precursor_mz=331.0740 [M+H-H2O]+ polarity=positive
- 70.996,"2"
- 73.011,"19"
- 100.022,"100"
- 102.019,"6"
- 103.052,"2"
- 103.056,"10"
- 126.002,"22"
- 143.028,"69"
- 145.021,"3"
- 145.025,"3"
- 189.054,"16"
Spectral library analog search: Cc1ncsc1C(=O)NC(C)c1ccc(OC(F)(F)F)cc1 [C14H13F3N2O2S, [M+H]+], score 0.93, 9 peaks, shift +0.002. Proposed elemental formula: C16H16N2O5S. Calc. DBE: 10. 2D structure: s1cc(C(=O)NC(C(=O)O)c2ccc3c(c2)CCO3)nc1COC. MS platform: Bruker timsTOF Pro 2. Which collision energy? 40 eV. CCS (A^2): 179.4.
